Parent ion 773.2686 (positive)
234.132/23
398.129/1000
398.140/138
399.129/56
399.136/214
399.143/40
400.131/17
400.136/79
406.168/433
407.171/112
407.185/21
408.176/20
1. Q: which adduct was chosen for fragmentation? [2M+Na]+
2. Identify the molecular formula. C22H21N3OS
3. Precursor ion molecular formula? C44H42N6NaO2S2+
4. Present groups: amide; benzene ring; indole; thiazole
5. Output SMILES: Cc1nc(C)c(C(=O)NCC(c2ccccc2)c2c[nH]c3ccccc23)s1
6. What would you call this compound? N-[2-(1H-indol-3-yl)-2-phenylethyl]-2,4-dimethyl-1,3-thiazole-5-carboxamide
7. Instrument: Bruker timsTOF Pro 2
8. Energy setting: 40 eV
9. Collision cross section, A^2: 272.6
